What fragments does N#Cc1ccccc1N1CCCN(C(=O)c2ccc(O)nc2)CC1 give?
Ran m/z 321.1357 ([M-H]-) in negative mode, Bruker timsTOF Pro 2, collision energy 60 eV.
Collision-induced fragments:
<peaks>
93.023 | 100
94.030 | 42 = C5H4NO-
102.034 | 3 = C7H4N-
116.050 | 9 = C8H6N-
117.046 | 64 = C7H5N2-
120.045 | 3
121.017 | 2
122.025 | 3 = C6H4NO2-
141.044 | 2 = C9H5N2-
149.035 | 2 = C7H5N2O2-
161.036 | 9 = C8H5N2O2-
</peaks>
Ion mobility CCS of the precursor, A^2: 182.7
